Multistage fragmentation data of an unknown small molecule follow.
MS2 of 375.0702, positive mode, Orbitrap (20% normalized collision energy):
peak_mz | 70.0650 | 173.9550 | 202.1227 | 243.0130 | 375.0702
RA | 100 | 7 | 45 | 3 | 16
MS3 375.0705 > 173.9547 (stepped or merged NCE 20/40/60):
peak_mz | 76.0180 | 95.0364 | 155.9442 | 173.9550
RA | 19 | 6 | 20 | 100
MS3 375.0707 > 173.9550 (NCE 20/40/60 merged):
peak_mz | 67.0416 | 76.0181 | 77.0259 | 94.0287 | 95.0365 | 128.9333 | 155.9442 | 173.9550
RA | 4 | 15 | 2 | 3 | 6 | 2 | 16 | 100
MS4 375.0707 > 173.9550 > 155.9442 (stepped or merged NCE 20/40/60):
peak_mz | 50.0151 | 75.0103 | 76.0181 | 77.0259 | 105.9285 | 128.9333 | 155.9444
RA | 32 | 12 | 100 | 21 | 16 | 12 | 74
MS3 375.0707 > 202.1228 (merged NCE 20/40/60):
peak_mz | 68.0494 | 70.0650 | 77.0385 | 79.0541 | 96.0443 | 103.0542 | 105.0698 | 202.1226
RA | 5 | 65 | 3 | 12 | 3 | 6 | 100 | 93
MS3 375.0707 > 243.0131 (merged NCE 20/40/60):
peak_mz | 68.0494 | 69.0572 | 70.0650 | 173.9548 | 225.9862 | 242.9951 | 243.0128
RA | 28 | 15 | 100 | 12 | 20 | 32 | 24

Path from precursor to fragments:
C18H20BrN2O2+ -(C13H15NO)-> C5H5BrNO+ -(H2O)-> C5H3BrN+
C18H20BrN2O2+ -(C5H4BrNO)-> C13H16NO+
C18H20BrN2O2+ -(C9H8O)-> C9H12BrN2O+
What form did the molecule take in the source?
[M+H]+
Provide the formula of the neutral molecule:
C18H19BrN2O2
Write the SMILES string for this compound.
Cc1cccc(CC(=O)N2CCC(Oc3ncccc3Br)C2)c1
